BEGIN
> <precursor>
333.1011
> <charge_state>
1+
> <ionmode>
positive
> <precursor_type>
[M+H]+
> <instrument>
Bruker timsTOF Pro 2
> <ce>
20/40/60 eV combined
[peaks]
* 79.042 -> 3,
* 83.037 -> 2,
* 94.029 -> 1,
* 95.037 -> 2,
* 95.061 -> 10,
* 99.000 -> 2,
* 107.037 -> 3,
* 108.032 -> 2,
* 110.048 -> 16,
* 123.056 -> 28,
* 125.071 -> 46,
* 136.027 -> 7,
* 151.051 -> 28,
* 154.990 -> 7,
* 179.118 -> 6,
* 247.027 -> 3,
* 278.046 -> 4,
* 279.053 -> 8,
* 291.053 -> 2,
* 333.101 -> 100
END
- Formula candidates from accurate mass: C13H10F2N8O (-2.2 ppm), C17H17ClN2O3 (+3.2 ppm), C13H18F5O2P (-7.9 ppm); 82 CHNOPSFCl formulas within 10 ppm
- Candidate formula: C17H17ClN2O3
- What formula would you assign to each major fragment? 151.051 C7H7N2O2+; 125.071 C6H9N2O+; 123.056 C6H7N2O+; 110.048 C5H6N2O+; 95.061 C5H7N2+
- Which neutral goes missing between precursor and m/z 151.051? C10H11ClO
- Deduced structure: COc1ccncc1NC(=O)c1c(Cl)cccc1OCC1CC1
- Which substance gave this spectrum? 2-chloro-6-(cyclopropylmethoxy)-N-(4-methoxypyridin-3-yl)benzamide
